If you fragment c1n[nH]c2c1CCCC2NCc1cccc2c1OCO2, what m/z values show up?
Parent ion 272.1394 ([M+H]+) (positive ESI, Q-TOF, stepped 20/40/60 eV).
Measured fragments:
Abundant (>30%)	121.0771
Less abundant (5-30%)	135.0451,94.0658,77.0392
Low abundance (<5%)	272.1402,80.0505
